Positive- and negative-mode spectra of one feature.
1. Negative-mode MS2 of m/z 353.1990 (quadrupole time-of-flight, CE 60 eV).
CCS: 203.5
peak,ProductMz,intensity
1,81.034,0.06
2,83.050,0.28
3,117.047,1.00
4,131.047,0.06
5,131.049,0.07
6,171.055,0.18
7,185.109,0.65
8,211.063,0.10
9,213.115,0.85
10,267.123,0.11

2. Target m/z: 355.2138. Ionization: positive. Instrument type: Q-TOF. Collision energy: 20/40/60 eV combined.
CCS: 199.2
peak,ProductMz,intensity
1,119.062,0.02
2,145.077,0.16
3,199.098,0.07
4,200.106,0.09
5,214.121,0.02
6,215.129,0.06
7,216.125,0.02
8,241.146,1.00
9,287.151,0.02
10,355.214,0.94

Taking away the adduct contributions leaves 354.2063 from 353.1990 as [M-H]-; 354.2065 from 355.2138 as [M+H]+.
FORMULA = C20H26N4O2
FRAGMENTS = from the [M-H]- precursor, 213.115 C12H13N4-; 211.063 C11H7N4O-; 131.049 C9H7O-; 83.050 C5H7O-; 81.034 C5H5O-
SMILES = c1cc(-c2nnc3n2CCCC3)ccc1NC(=O)C(C)OC1CCCC1
